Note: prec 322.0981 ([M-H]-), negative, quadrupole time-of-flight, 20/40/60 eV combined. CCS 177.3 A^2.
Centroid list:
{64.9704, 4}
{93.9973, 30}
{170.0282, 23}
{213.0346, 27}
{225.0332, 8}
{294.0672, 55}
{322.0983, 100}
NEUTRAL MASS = 323.1052
PRECURSOR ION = C13H16N5O3S-
FRAGMENTS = 294.0672 C11H12N5O3S-, 225.0332 C9H9N2O3S-, 213.0346 C8H9N2O3S-, 170.0282 C7H8NO2S-, 93.9973 CH4NO2S-, 64.9704 HO2S-
NEUTRAL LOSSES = C2H4 (ethylene) to 294.0672
FORMULA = C13H17N5O3S
RDBE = 8
GROUPS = amide; sulfonamide; benzene ring
SMILES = CCn1cnnc1CNC(=O)c1cccc(S(=O)(=O)NC)c1
